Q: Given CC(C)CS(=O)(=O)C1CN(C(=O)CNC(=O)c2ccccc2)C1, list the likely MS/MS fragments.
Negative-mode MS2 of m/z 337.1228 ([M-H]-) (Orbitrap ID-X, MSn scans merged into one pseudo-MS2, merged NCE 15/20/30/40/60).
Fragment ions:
41.9983,4 [CNO-] 63.9622,100 [O2S-] 83.9913,8 [C3H2NS-] 116.0506,5 [C8H6N-] 119.0046,6 [C3H5NO2S-] 121.0324,44 [C4H9O2S-] 160.0401,6 [C9H6NO2-] 176.0746,11 [C7H14NO2S-]
189.0665,6 [C10H9N2O2-] 337.1228,4 [C16H21N2O4S-]
